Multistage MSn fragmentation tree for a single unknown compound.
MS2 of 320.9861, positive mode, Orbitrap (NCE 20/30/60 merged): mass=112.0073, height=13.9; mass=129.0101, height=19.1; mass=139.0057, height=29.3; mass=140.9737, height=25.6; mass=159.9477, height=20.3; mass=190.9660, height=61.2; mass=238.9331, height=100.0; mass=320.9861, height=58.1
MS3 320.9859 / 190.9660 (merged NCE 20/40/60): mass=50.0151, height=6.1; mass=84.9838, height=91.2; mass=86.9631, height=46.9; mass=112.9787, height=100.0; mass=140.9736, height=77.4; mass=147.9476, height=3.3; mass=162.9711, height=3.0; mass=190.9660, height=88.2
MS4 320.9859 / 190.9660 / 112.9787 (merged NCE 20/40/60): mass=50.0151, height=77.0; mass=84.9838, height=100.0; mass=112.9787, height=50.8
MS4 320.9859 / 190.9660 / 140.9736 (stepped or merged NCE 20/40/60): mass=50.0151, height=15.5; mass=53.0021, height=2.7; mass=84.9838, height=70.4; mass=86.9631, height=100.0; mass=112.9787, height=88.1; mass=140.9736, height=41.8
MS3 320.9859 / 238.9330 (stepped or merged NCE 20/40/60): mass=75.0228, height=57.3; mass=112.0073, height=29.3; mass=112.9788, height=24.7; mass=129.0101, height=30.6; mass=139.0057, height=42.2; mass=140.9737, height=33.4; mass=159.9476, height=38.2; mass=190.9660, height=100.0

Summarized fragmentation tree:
C11H11Cl2N2O3S+, minus C4H6N2 gives C7H5Cl2O3S+
{"adduct": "[M+H]+", "formula": "C11H10Cl2N2O3S", "smiles": "O=S(=O)(c1ccc(Cl)c(Cl)c1OC)n1cnc(C)c1", "name": "1-((3,4-dichloro-2-methoxyphenyl)sulfonyl)-4-methyl-1H-imidazole"}
